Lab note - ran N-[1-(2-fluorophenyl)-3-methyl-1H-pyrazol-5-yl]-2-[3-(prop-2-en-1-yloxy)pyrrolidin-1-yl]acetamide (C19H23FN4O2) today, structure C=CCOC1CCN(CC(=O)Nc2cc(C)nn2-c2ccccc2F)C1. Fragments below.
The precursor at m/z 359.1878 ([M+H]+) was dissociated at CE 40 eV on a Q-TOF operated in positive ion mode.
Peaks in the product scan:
high [>30%] at m/z 140.1076 [C8H14NO+] / 84.0815 [C5H10N+].
mid [5-30%] at m/z 82.0658 [C5H8N+] / 98.0605 [C5H8NO+] / 154.1233.
low [<5%] at m/z 204.0936 [C11H11FN3+] / 146.0980 / 80.0501 / 189.1031.
